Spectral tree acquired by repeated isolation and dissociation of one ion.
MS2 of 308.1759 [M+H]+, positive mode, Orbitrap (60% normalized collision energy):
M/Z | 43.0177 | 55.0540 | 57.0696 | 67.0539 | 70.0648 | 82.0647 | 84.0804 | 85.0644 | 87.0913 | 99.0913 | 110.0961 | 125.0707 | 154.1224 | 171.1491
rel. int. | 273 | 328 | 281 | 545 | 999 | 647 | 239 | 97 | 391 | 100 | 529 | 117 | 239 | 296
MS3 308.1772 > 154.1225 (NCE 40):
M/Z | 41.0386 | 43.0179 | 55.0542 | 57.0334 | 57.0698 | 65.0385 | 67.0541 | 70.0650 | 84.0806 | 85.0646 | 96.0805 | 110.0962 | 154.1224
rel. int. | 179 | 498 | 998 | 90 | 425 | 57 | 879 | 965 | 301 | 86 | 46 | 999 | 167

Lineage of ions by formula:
C16H23FN3O2+ -(C7H7FN2O)-> C9H16NO+
Neutral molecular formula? C16H22FN3O2
Please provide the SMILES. O=C(Nc1ccccc1F)NC1CCN(C2CCOCC2)C1
What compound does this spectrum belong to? 1-(2-Fluorophenyl)-3-[1-(oxan-4-yl)pyrrolidin-3-yl]urea
